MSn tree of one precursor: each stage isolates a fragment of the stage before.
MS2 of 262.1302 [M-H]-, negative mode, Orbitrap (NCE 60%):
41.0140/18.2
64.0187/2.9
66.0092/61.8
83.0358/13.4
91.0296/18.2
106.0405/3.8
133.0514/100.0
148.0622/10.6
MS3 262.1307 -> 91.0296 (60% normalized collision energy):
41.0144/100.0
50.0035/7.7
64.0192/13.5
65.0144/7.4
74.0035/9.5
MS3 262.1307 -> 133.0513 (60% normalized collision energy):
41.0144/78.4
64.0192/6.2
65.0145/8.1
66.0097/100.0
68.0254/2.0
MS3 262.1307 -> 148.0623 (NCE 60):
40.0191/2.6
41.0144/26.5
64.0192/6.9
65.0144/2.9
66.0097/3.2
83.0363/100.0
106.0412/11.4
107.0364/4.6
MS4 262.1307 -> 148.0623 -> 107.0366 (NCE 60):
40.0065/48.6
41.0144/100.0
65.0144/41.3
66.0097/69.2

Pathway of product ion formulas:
C12H16N5O2- -(C6H11NO2)-> C6H5N4-
C12H16N5O2- -(C6H10O2)-> C6H6N5- -(C2H3N)-> C4H3N4-
Formula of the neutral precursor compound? C12H17N5O2
Annotation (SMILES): CCCCC(Nc1cc(C)nc2ncnn12)C(=O)O
